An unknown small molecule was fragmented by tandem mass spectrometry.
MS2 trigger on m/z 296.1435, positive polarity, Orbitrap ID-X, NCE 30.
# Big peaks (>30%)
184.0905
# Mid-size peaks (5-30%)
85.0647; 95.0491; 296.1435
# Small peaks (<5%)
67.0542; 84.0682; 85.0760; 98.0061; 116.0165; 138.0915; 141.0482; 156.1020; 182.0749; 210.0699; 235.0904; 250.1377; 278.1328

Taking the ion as [M+H]+, the neutral mass is 296.1435 - 1.0073 = 295.1362 Da.
Note: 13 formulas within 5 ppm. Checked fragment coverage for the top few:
C11H22FN3O3S -1.2 ppm, 96%
C14H21N3O2S +2.6 ppm, 100%
C13H23ClFNO3 +4.0 ppm, 88%
C12H23FNO4P +4.6 ppm, 95%
Top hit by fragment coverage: C14H21N3O2S [+2.6 ppm, RDBE 6]
Formulas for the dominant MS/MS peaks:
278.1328 C14H20N3OS+, loss of water (H2O)
184.0905 C8H14N3S+, loss of C6H8O2
138.0915 C8H12NO+, loss of C6H10N2OS
98.0061 C4H4NS+, loss of C10H18N2O2
95.0491 C6H7O+, loss of C8H15N3OS
85.0647 C5H9O+, loss of C9H13N3OS
Substructure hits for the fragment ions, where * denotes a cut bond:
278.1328 *C1(C(=O)N2CCN(Cc3cscn3)CC2)CCCC1
184.0905 *N1CCN(Cc2cscn2)CC1
98.0061 *Cc1cscn1
95.0491 *C(=O)C1(*)CCCC1
Our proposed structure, O=C(N1CCN(Cc2cscn2)CC1)C1(O)CCCC1, matches the formula C14H21N3O2S.
